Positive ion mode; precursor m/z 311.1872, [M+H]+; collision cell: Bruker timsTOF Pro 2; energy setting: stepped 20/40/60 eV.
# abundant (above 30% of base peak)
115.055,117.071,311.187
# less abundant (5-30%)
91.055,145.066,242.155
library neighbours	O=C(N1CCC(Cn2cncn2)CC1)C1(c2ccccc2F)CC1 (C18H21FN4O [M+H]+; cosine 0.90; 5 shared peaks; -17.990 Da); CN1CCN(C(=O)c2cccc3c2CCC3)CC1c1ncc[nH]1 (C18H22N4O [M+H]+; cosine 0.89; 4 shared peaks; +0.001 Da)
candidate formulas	C18H22N4O (+1.8 ppm), C12H27ClN4O3 (+8.9 ppm), C15H32ClO2P (-9.4 ppm), C16H32Cl2O (-10.0 ppm); 24 CHNOPSFCl formulas within 10 ppm
formula	C18H22N4O
precursor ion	C18H23N4O+
fragments	242.155 C16H20NO+; 145.066 C10H9O+; 117.071 C9H9+; 115.055 C9H7+; 91.055 C7H7+
smiles	O=C(N1CCCC(Cn2cncn2)C1)C1(c2ccccc2)CC1
